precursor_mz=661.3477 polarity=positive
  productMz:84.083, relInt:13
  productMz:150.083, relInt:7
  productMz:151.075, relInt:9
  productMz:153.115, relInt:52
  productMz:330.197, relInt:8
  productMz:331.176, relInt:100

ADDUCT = [2M+H]+
FORMULA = C17H22N4O3
FRAGMENTS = 331.176 C17H23N4O3+; 153.115 C7H13N4+; 151.075 C9H11O2+; 84.083 C5H10N+
SMILES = COc1ccc(CC(=O)N2CCCCC2c2nc[nH]n2)cc1OC
INSTRUMENT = Bruker timsTOF Pro 2
COLLISION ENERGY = 40 eV
CCS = 245.1
